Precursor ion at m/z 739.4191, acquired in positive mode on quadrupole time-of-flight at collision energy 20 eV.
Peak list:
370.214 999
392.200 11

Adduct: [2M+H]+
Formula: C21H27N3O3
Fragments: 370.214 C21H28N3O3+
